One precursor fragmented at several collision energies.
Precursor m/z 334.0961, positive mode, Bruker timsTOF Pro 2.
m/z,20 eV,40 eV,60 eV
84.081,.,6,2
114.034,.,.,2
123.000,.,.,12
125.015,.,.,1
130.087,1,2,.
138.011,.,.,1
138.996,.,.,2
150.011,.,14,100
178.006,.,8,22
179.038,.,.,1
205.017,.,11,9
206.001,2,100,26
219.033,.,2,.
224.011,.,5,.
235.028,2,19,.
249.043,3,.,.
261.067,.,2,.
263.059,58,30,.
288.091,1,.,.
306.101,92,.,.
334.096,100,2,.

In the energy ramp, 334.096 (C16H17ClN3O3+) starts as the base peak and 150.011 (C8H5ClN+) ends as it.
- Determine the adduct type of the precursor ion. [M+H]+
- Suggest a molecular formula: C16H16ClN3O3
- Which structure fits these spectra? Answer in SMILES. CC1C(=O)NCCCN1C(=O)c1coc(-c2ccccc2Cl)n1
